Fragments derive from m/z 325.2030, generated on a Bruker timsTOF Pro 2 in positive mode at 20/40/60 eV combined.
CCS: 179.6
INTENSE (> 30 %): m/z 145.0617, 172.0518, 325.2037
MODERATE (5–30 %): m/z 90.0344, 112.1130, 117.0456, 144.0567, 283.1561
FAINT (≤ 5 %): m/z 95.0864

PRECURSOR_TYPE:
[M+H]+
Mass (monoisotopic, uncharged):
324.1950
Write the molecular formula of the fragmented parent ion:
C19H25N4O+
What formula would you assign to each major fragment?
283.1561 C16H19N4O+, 172.0518 C9H6N3O+, 144.0567 C8H6N3+
Formula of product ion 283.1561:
C16H19N4O+
Neutral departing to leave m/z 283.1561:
C3H6
Formula:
C19H24N4O
Total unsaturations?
10
Present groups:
amide; benzene ring; piperidine
What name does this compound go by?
3,3-dimethyl-2-(prop-2-en-1-yl)-1-[3-(1H-1,2,4-triazol-1-yl)benzoyl]piperidine
Structural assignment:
C=CCC1N(C(=O)c2cccc(-n3cncn3)c2)CCCC1(C)C
